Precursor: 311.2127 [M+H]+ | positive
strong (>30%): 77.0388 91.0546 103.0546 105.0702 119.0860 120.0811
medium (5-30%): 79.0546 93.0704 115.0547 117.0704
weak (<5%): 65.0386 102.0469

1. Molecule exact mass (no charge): 310.2045
2. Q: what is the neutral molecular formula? C20H26N2O
3. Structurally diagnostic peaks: 91.0546 = benzyl/tropylium, 77.0388 = phenyl
4. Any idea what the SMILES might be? Cc1cccc(CCC(=O)NCC(c2ccccc2)N(C)C)c1
5. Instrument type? Bruker timsTOF Pro 2
6. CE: 60 eV
7. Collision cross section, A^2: 174.8
